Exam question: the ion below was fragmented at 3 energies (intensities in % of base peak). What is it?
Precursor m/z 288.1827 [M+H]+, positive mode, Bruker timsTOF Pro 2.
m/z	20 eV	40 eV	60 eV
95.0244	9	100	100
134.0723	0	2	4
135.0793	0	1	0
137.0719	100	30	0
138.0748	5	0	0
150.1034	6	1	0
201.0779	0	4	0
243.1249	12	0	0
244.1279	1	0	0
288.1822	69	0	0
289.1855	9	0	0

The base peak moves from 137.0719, C7H9N2O+, at the lowest energy to 95.0244, C4H3N2O+, at the highest.
Q: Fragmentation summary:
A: 243.1249 C13H15N4O+, 137.0719 C7H9N2O+, 95.0244 C4H3N2O+
Q: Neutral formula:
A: C15H21N5O
Q: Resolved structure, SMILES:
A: n1c(C(=O)N(C)c2cccnc2N(C)C)ccn1C(C)C
